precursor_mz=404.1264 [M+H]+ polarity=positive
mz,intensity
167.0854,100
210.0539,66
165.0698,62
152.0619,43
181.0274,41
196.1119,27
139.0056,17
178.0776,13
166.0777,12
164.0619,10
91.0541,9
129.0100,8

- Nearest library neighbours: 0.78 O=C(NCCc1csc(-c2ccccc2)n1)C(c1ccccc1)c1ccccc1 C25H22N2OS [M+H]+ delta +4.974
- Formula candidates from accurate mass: C12H15F6N7O2 (0.0 ppm), C15H25F3NO4PS (-0.7 ppm), C22H18ClN5O (-2.1 ppm), C15H22F4NO5P (+4.8 ppm), C21H23FNO2PS (+5.0 ppm); 84 CHNOPSFCl formulas within 5 ppm
- Anyone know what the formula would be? C22H18ClN5O
- Major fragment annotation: 210.0539 C8H9ClN5+, 196.1119 C14H14N+, 181.0274 C7H6ClN4+, 178.0776 C14H10+, 167.0854 C13H11+, 166.0777 C13H10+, 165.0698 C13H9+, 91.0541 C7H7+
- Double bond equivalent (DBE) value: 16
- Detected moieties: amide, benzene ring, aryl chloride
- Structure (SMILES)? O=C(NCc1nnnn1-c1ccc(Cl)cc1)C(c1ccccc1)c1ccccc1
- Which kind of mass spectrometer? Orbitrap ID-X, MSn scans merged into one pseudo-MS2
- Collision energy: NCE 15/20/40/60 merged
